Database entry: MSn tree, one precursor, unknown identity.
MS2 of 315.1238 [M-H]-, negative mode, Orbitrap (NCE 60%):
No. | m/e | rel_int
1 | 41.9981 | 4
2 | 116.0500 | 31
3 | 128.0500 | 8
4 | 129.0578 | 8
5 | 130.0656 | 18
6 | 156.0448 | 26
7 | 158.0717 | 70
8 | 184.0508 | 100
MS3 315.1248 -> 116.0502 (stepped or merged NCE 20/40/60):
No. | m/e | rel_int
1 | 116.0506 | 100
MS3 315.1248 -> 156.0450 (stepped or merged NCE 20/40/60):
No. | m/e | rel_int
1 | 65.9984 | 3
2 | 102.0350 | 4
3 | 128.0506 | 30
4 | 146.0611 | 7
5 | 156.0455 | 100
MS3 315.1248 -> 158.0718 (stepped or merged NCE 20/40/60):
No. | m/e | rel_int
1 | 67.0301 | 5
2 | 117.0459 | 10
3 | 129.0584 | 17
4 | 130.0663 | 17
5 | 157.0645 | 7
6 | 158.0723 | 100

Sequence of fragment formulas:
C19H15N4O- -(C11H9N3O)-> C8H6N-
C19H15N4O- -(C9H9N3)-> C10H6NO-
C19H15N4O- -(C10H7NO)-> C9H8N3-
formula: C19H16N4O
smiles: O=C(Cn1ccc2ccccc21)Nc1ccc(-c2ccn[nH]2)cc1
